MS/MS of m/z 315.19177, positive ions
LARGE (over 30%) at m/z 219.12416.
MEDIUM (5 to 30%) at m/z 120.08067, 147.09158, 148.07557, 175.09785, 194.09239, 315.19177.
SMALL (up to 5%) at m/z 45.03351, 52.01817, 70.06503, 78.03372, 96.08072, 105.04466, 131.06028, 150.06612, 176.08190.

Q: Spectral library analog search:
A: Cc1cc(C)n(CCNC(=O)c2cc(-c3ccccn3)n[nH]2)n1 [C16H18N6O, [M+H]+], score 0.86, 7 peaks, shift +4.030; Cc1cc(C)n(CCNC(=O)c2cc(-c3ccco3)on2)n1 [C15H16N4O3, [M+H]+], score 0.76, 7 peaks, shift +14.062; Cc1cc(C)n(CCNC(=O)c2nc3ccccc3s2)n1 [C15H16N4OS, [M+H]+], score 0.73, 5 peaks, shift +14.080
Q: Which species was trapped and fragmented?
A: [M+H]+
Q: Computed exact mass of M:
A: 314.1855
Q: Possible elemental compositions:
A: C16H30N2S2 (-1.7 ppm), C12H27FN2O6 (-2.6 ppm), C18H31ClS (+3.2 ppm), C16H22N6O (-3.2 ppm); 12 CHNOPSFCl formulas within 5 ppm
Q: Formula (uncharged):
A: C16H22N6O
Q: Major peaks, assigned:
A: 219.12416 C11H15N4O+, 176.08190 C9H10N3O+, 175.09785 C9H11N4+, 70.06503 C4H8N+, 52.01817 C3H2N+
Q: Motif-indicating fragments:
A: 70.06503 = pyrrolinium (proline/pyrrolidine immonium)
Q: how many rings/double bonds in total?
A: 9
Q: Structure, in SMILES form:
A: c1(C(=O)NCCn2nc(C)cc2C)ccc(N2CCCC2)nn1
Q: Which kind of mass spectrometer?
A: Orbitrap ID-X, MSn scans merged into one pseudo-MS2
Q: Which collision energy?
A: merged NCE 20/30/40/60
